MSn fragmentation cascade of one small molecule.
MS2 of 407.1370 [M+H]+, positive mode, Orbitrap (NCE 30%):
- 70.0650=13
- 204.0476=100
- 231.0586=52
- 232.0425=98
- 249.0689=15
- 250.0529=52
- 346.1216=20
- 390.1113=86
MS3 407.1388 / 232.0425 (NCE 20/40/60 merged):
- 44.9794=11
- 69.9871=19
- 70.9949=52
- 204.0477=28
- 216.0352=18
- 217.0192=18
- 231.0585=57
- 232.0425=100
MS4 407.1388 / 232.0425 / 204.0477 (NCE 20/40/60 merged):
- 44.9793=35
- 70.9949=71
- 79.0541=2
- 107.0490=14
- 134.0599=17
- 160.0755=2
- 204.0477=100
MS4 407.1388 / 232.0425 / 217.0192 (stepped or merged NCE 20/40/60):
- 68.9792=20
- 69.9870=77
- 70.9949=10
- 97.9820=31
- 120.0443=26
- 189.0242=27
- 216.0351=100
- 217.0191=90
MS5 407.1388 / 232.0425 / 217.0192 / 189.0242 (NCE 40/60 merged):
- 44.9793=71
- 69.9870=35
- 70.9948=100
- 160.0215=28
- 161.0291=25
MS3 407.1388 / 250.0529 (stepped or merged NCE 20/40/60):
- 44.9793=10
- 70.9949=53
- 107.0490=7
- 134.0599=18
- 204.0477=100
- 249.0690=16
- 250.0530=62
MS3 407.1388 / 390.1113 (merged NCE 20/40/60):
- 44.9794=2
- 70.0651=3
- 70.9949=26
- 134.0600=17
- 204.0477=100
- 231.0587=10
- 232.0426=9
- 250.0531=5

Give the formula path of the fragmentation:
C18H23N4O5S+, minus C6H13N3O3 gives C12H10NO2S+, minus CO gives C11H10NOS+
C18H23N4O5S+, minus C6H13N3O3 gives C12H10NO2S+, minus CH3 gives C11H7NO2S+, minus CO gives C10H7NOS+
C18H23N4O5S+, minus H3N gives C18H20N3O5S+
Formula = C18H22N4O5S
Smiles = COc1ccccc1-c1nc(CC(=O)NC(CCCNC(N)=O)C(=O)O)cs1
